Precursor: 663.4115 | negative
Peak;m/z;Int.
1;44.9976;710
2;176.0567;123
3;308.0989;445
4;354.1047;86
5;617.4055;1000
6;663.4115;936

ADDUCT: [M+HCOO]-
NEUTRAL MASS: 618.4132
FORMULA: C36H58O8
FRAGMENTS: 617.4055 C36H57O8-; 44.9976 CHO2-
NEUTRAL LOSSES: CH2O2 (formic acid from the adduct) to 617.4055
CLASS: Prenol lipids
SMILES: CC1OC(OC2CCC3(C)C(CCC4(C)C3C=CC3=C5CC(C)(C)CCC5(CO)C(O)CC34C)C2(C)CO)C(O)C(O)C1O
NAME: Prosapogenin D
MAIN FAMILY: Apiaceae
INSTRUMENT: Orbitrap ID-X
COLLISION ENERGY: NCE 20
